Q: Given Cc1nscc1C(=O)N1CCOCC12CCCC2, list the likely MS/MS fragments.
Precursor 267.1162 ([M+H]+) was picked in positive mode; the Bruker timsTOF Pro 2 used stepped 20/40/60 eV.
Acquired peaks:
	[79.0542,7]
	[81.0699,14]
	[84.9744,15]
	[126.0010,100]
	[169.0434,52]
	[170.0303,29]
	[187.0541,21]
	[267.1163,20]
Collision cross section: 157.7
